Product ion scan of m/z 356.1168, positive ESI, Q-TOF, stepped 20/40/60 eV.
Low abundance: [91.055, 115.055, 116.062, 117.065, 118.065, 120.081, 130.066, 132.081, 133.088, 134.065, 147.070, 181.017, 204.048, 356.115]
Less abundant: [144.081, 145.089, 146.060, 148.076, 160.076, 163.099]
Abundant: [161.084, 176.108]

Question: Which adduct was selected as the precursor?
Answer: [M+H]+
Question: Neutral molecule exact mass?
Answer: 355.1088
Question: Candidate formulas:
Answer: C19H18ClN3O2 (+2.2 ppm), C15H11F2N9 (-2.9 ppm), C12H20F2N3O5P (-3.8 ppm), C12H15ClFN9O (+6.5 ppm); 84 CHNOPSFCl formulas within 10 ppm
Question: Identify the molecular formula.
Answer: C19H18ClN3O2
Question: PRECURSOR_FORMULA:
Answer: C19H19ClN3O2+
Question: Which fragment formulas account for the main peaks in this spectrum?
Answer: 176.108 C11H14NO+; 160.076 C10H10NO+; 146.060 C9H8NO+
Question: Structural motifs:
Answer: methoxy; aniline nitrogen; benzene ring; aryl chloride
Question: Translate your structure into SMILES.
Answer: COc1ccc2c(c1NCc1nnc(-c3ccccc3Cl)o1)CCC2
